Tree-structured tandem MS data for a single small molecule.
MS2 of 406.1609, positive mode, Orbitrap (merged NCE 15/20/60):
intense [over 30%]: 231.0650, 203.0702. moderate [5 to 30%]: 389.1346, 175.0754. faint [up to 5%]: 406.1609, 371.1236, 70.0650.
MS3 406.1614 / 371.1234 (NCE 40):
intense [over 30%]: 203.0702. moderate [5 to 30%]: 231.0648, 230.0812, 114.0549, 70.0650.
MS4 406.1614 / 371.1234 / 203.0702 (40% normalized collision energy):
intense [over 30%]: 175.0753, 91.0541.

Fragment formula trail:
C19H24N3O7+, minus H5NO gives C19H19N2O6+, minus C7H8N2O3 gives C12H11O3+
Ion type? [M+H]+. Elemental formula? C19H23N3O7. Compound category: Amino acids, peptides, and analogues. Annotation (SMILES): Cc1cc(O)c2c(C)c(CC(=O)NC(CCCNC(N)=O)C(=O)O)c(=O)oc2c1. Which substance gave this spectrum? EiM07-28518.
